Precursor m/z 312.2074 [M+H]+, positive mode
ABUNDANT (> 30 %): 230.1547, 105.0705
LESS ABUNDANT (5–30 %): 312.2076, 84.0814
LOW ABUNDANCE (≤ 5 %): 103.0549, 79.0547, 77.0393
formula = C19H25N3O
precursor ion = C19H26N3O+
smiles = C1CC(Cn2ccnc2C)N(C(=O)CCc2ccccc2C)C1
instrument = Bruker timsTOF Pro 2
collision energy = stepped 20/40/60 eV
ccs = 166.0
